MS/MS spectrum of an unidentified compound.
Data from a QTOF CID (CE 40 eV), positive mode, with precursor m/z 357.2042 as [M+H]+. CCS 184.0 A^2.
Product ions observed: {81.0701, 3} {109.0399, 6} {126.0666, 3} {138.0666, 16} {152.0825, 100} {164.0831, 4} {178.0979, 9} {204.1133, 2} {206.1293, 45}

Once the [M+H]+ adduct is accounted for, M = 357.2042 - 1.0073 = 356.1969 Da.
48 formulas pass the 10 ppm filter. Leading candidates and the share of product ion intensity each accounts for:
C15H25FN6O3 -0.8 ppm, 100%
C16H29N4O3P -2.3 ppm, 100%
C18H24N6O2 +2.4 ppm, 100%
C13H25ClN10 +4.8 ppm, 100%
C17H28N2O6 +6.1 ppm, 100%
Equally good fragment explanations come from C18H24N6O2 and C13H25ClN10. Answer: C18H24N6O2, with +2.4 ppm error and RDBE 10.
Breaking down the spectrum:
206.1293 C11H16N3O+, loss of C7H9N3O
178.0979 C9H12N3O+, loss of C9H13N3O
164.0831 C8H10N3O+, loss of C10H15N3O
152.0825 C7H10N3O+, loss of C11H15N3O
138.0666 C6H8N3O+, loss of C12H17N3O
109.0399 C5H5N2O+, loss of C13H20N4O
81.0701 C6H9+, loss of C12H16N6O2
Our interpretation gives N-[1-(4-methoxypyrimidin-2-yl)azepan-4-yl]-N-[(pyrimidin-5-yl)methyl]acetamide (C18H24N6O2): COc1ccnc(N2CCCC(N(Cc3cncnc3)C(C)=O)CC2)n1
